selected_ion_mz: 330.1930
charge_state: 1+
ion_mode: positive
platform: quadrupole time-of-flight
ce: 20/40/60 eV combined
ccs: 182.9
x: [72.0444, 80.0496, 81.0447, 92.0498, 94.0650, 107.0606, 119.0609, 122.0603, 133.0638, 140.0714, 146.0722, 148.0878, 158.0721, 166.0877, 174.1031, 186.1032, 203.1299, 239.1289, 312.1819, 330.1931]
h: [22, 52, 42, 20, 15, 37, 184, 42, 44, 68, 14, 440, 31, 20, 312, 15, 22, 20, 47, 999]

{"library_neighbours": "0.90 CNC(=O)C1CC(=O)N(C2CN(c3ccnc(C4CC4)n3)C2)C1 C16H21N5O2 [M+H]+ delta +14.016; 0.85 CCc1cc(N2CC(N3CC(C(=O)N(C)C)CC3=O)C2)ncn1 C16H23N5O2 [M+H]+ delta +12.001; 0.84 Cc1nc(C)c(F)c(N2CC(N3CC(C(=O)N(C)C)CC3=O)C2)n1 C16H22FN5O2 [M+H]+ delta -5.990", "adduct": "[M+H]+", "neutral_mass": "329.1852", "formula": "C17H23N5O2", "fragments": "174.1031 C10H12N3+, 148.0878 C8H10N3+, 140.0714 C7H10NO2+, 119.0609 C7H7N2+, 80.0496 C5H6N+", "rdbe": "9", "name": "1-[1-(2-cyclopropylpyrimidin-4-yl)azetidin-3-yl]-N,N-dimethyl-5-oxopyrrolidine-3-carboxamide", "smiles": "CN(C)C(=O)C1CC(=O)N(C2CN(c3ccnc(C4CC4)n3)C2)C1"}
